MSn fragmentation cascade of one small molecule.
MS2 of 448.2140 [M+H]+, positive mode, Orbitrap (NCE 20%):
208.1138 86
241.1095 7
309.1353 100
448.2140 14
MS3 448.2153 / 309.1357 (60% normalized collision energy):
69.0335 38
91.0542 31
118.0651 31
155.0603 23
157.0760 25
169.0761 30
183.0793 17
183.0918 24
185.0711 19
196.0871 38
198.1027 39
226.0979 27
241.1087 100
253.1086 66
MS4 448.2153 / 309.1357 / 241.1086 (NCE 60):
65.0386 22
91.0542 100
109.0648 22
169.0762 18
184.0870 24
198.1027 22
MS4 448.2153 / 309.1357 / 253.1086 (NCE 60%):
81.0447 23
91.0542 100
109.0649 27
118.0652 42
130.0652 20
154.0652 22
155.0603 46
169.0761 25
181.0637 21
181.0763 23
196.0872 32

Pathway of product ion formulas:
C25H27FN5O2+, minus C8H10FN gives C17H17N4O2+, minus C4H4O gives C13H13N4O+
C25H27FN5O2+, minus C8H10FN gives C17H17N4O2+, minus C3H4O gives C14H13N4O+
Formula	C25H26FN5O2
Smiles	Cc1ccc(-n2cc3c(C)nn(CCCC(=O)NCCc4ccc(F)cc4)c(=O)c3n2)cc1
Name	K-Ras-PDEdelta-IN-1
